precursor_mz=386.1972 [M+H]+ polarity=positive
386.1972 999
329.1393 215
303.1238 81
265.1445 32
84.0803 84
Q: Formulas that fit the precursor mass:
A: C15H27N7O3S (+0.8 ppm), C23H23N5O (-0.9 ppm), C16H29F2NO7 (-3.3 ppm); 28 CHNOPSFCl formulas within 5 ppm
Q: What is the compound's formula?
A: C23H23N5O
Q: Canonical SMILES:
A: Cc1ccc2nc(N3CCN(C)CC3)c(-c3noc(-c4ccccc4)n3)cc2c1
Q: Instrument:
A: Orbitrap ID-X
Q: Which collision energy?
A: 20% (normalized)
